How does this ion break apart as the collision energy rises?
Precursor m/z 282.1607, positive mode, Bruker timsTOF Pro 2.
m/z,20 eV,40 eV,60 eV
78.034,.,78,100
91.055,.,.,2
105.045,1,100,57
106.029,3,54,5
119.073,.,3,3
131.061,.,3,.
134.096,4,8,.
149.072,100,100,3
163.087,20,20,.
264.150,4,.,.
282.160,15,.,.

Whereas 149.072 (C8H9N2O+) is the most intense fragment under gentle conditions, 78.034 (C5H4N+) prevails under harsh ones.
Question: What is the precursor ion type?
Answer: [M+H]+
Question: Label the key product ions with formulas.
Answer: 163.087 C9H11N2O+, 149.072 C8H9N2O+, 106.029 C6H4NO+, 105.045 C6H5N2+, 78.034 C5H4N+
Question: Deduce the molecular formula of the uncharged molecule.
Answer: C17H19N3O
Question: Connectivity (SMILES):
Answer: CN1CCN(C(=O)c2ccccn2)C(c2ccccc2)C1
